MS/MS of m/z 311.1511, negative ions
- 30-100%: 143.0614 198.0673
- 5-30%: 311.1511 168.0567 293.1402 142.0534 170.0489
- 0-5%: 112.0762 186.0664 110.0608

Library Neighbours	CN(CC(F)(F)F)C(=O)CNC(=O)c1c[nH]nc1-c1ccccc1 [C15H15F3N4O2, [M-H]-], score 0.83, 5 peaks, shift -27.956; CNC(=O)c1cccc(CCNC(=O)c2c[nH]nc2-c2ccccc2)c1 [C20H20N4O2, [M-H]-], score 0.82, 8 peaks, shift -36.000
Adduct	[M-H]-
Candidate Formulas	C17H20N4O2 (-0.8 ppm), C9H24N6O4S (+1.3 ppm), C9H22ClFN8O (-1.7 ppm), C14H26F2O3S (+4.2 ppm), C15H19F3N4 (+7.0 ppm); 30 CHNOPSFCl formulas within 10 ppm
Formula	C17H20N4O2
Precursor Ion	C17H19N4O2-
Smiles	NC(=O)C1(CNC(=O)c2c[nH]c(-c3ccccc3)n2)CCCC1
Instrument	Bruker timsTOF Pro 2
Collision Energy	40 eV
Ccs	184.0
